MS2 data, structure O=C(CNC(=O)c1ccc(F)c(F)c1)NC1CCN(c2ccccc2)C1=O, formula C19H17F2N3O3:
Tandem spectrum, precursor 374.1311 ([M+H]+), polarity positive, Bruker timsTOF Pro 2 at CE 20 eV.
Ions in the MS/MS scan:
374.1317 (34, C19H18F2N3O3+), 356.1213 (32, C19H16F2N3O2+), 198.0369 (54, C9H6F2NO2+), 177.1031 (999), 170.0419 (57, C8H6F2NO+), 141.0151 (61, C7H3F2O+), 106.0656 (134, C7H8N+)
CCS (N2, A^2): 189.3
